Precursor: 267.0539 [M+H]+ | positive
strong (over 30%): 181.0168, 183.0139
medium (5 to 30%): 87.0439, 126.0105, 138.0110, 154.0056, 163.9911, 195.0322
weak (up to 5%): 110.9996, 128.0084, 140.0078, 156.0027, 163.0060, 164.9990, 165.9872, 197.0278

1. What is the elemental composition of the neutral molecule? C12H11ClN2O3
2. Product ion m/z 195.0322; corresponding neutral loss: C3H4O2
3. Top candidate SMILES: COC(=O)CCn1cnc2ccc(Cl)cc2c1=O
4. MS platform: Bruker timsTOF Pro 2
5. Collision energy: 40 eV
6. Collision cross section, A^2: 156.1
